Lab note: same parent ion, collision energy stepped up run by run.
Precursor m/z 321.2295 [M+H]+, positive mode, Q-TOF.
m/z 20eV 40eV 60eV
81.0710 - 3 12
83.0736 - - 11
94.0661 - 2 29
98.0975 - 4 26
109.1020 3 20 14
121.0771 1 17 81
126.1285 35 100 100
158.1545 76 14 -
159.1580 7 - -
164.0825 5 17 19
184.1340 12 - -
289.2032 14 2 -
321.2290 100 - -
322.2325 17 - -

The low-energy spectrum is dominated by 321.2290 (C17H29N4O2+), the high-energy spectrum by 126.1285 (C8H16N+).
fragments: 289.2032 C16H25N4O+; 184.1340 C10H18NO2+; 164.0825 C8H10N3O+; 158.1545 C9H20NO+; 126.1285 C8H16N+; 121.0771 C7H9N2+; 109.1020 C8H13+; 98.0975 C6H12N+
formula: C17H28N4O2
name: 2-(methoxymethyl)-2-propyl-N-(4,5,6,7-tetrahydro-1H-indazol-5-yl)pyrrolidine-1-carboxamide
smiles: CCCC1(COC)CCCN1C(=O)NC1CCc2[nH]ncc2C1
